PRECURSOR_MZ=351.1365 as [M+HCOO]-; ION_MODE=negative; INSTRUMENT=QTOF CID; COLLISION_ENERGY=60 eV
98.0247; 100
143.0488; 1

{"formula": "C16H19FN2O3", "precursor_ion": "C17H20FN2O5-", "fragments": "98.0247 C4H4NO2-", "rdbe": "8", "smiles": "O=C(CCN1C(=O)CCC1=O)NCCCc1cccc(F)c1"}
